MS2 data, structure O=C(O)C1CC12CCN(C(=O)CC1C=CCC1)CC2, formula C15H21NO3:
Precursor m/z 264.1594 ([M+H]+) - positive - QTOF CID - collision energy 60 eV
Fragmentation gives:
[136.0762 / 14 <C8H10NO+>; 109.0649 / 10 <C7H9O+>; 108.0812 / 7 <C7H10N+>; 103.0548 / 5 <C8H7+>; 96.0814 / 5 <C6H10N+>; 95.0736 / 8 <C6H9N+>; 94.0660 / 13 <C6H8N+>; 93.0704 / 17 <C7H9+>; 93.0575 / 9 <C6H7N+>; 91.0546 / 66 <C7H7+>; 81.0705 / 22 <C6H9+>; 80.0500 / 6 <C5H6N+>; 79.0550 / 28 <C6H7+>; 77.0391 / 100 <C6H5+>]
Collision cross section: 162.7
